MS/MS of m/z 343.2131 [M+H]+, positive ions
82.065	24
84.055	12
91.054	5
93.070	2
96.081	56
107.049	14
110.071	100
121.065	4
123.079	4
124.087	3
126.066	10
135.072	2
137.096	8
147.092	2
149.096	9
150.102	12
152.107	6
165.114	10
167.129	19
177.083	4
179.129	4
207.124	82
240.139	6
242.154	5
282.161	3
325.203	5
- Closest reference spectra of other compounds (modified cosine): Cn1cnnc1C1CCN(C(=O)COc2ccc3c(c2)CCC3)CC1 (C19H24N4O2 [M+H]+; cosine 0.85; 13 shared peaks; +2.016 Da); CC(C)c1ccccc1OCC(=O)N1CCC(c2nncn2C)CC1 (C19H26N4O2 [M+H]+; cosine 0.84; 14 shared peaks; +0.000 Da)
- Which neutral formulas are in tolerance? C19H26N4O2 (+0.7 ppm), C12H26N10S (-1.3 ppm), C17H31N2O3P (-4.1 ppm), C9H27FN10OS (-4.6 ppm); 18 CHNOPSFCl formulas within 5 ppm
- What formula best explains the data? C19H26N4O2
- Unsaturation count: 9
- Report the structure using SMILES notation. C1(c2nncn2C)CCN(C(=O)COc2cccc(C(C)C)c2)CC1
- Instrument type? Orbitrap ID-X
- Collision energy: NCE 45
